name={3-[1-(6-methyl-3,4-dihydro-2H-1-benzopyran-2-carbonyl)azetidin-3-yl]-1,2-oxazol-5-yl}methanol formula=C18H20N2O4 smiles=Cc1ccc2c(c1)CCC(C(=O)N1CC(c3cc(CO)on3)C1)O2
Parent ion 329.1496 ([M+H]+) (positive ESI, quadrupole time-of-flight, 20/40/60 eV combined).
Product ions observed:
moderate (5–30 %): 91.0555 117.0711 126.0557 301.1550 | major (> 30 %): 119.0865 147.0815 155.0828 329.1506
Collision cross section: 184.4
